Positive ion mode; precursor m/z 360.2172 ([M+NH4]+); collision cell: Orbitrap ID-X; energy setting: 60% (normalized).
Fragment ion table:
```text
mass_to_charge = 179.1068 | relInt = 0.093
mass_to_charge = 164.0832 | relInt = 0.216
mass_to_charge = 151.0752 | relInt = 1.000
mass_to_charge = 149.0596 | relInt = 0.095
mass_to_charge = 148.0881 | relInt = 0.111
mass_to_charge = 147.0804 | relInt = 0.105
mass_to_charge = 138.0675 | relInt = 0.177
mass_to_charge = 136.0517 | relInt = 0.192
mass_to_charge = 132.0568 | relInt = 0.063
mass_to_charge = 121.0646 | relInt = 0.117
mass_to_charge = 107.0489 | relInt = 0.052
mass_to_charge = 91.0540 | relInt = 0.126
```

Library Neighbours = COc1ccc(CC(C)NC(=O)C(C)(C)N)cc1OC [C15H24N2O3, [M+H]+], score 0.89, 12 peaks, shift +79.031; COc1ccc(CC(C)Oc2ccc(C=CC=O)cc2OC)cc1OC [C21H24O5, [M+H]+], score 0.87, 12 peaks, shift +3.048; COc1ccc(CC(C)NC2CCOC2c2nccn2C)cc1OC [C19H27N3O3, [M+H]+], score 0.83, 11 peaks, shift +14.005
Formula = C21H26O4
Fragments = 164.0832 C10H12O2+; 151.0752 C9H11O2+; 136.0517 C8H8O2+
Diagnostic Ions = 121.0646 = methoxybenzyl; 107.0489 = hydroxybenzyl; 91.0540 = benzyl/tropylium
Smiles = C=CCc1ccc(OC(C)Cc2ccc(OC)c(OC)c2)c(OC)c1
